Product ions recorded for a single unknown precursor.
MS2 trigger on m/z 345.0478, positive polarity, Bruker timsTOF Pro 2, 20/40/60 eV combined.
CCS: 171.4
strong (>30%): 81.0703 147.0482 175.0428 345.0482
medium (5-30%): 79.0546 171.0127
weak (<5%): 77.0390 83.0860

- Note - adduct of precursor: [M+H]+
- Note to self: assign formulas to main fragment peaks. 171.0127 C7H5ClFN2+; 147.0482 C6H11O2S+; 83.0860 C6H11+; 81.0703 C6H9+
- Product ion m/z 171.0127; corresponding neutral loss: C7H10O3S
- Diagnostic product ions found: 77.0390 = phenyl
- Write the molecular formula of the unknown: C14H14ClFN2O3S
- Deduced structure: O=S1(=O)CCCC(Cc2nc(-c3ccc(Cl)cc3F)no2)C1
